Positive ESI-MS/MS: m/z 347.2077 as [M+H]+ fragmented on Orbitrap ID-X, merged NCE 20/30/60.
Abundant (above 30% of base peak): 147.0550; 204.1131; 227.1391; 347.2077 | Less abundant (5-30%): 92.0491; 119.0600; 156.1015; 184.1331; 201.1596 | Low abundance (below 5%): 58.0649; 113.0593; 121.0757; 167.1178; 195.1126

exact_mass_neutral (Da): 346.2005
Proposed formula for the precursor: C18H27N4O3+
Which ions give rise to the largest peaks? 227.1391 C11H19N2O3+; 204.1131 C11H14N3O+; 147.0550 C8H7N2O+
Which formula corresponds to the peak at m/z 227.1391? C11H19N2O3+
Proposed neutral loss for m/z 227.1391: C7H8N2
Give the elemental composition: C18H26N4O3
Total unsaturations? 8
Annotated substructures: ester; amide; methoxy; tertiary amine; piperidine
Compound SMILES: COC(=O)C1CCN(CCCNC(=O)c2cc3c(ccn3C)[nH]2)CC1
